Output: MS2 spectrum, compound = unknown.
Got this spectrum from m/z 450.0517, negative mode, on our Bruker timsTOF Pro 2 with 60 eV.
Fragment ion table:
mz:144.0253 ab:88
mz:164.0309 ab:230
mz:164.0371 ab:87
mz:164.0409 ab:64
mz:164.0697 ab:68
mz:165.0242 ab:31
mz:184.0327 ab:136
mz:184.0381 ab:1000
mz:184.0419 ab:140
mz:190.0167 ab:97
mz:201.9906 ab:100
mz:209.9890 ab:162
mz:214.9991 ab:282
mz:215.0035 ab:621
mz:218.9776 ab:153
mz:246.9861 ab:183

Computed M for [M-H]-: 450.0517 + 1.0073 = 451.0590
Elemental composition C18H13ClF3N7S (-0.9 ppm, RDBE 14), picked from 345 formulas within 10 ppm.
Candidate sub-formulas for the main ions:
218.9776 C10H4ClN2S-, loss of C8H8F3N5
209.9890 C8H5ClN3S-, loss of C10H7F3N4
190.0167 C9H5ClN3-, loss of C9H7F3N4S
Fragmentation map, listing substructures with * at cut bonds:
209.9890 *Sc1nnc(-c2ccccc2Cl)n1*
190.0167 *c1nnc(-c2ccccc2Cl)n1C
Conclusion: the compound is Cn1c(SCc2nnnn2-c2ccc(C(F)(F)F)cc2)nnc1-c1ccccc1Cl, formula C18H13ClF3N7S.
